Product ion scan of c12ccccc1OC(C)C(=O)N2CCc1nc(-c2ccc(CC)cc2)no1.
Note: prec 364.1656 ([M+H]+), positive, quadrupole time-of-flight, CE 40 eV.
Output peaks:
* 148.0766	100
* 120.0450	21
* 147.0921	12
* 176.0716	11
* 164.0715	7
* 201.1032	4
